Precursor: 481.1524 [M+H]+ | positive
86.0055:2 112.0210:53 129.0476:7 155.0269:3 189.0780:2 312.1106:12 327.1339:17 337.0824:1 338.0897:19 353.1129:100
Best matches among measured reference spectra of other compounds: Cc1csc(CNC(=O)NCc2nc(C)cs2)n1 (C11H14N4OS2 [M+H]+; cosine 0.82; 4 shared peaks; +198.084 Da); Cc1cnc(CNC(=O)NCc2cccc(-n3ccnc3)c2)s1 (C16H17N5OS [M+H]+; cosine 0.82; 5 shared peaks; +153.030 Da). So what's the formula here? C24H24N4O5S. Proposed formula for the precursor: C24H25N4O5S+. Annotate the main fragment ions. 353.1129 C19H17N2O5+, 338.0897 C18H14N2O5+, 327.1339 C18H19N2O4+, 312.1106 C17H16N2O4+, 129.0476 C5H9N2S+, 112.0210 C5H6NS+. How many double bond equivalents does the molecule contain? 15. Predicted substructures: methoxy; urea; benzene ring; pyridine; thiazole. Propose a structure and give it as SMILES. COc1cc(Oc2ccnc3cc(OC)c(OC)cc23)ccc1NC(=O)NC(C)c1nccs1. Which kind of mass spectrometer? Orbitrap ID-X. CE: NCE 45%.
